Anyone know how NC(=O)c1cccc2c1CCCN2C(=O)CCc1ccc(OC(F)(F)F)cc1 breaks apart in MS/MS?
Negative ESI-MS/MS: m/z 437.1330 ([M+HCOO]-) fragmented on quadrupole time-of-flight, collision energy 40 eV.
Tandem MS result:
84.9904 : 11.8 = CF3O-
121.0244 : 3.7
121.0296 : 15.2
157.0756 : 8.1 = C10H9N2-
175.0876 : 69.0 = C10H11N2O-
185.0721 : 18.2 = C11H9N2O-
194.9946 : 4.7
215.0341 : 4.9
232.0592 : 14.1 = C10H9F3NO2-
373.1194 : 77.8
391.1264 : 100.0 = C20H18F3N2O3-
